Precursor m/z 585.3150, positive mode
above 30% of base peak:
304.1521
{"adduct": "[2M+Na]+", "formula": "C15H23NO4", "instrument": "Bruker timsTOF Pro 2", "collision_energy": "20 eV", "ccs": "231.6"}
